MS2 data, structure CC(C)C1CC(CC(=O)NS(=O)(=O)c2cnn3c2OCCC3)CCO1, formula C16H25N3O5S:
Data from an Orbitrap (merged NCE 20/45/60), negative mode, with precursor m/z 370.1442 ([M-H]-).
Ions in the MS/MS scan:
41.998 (14, CNO-), 63.962 (3, O2S-), 67.030 (7, C3H3N2-), 77.965 (10, NO2S-), 79.957 (3, O3S-), 83.061 (2, C4H7N2-), 88.970 (4), 95.025 (3, C4H3N2O-), 102.973 (2, C2HNO2S-), 111.056 (7, C5H7N2O-), 118.992 (4, C2H3N2O2S-), 127.051 (2), 159.023 (3, C5H7N2O2S-), 173.998 (4, C4H4N3O3S-), 187.018 (3, C6H7N2O3S-), 202.029 (3, C6H8N3O3S-), 370.144 (100, C16H24N3O5S-)
